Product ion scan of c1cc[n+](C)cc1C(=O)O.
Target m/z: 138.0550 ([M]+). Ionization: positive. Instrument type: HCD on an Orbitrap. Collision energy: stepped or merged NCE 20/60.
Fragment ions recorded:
tall (30-100%) | 138.0549
medium (5-30%) | 94.0650; 110.0599; 65.0384; 92.0493; 96.0442; 53.0385; 93.0572
short (0-5%) | 78.0337; 79.0415; 67.0541; 42.0338
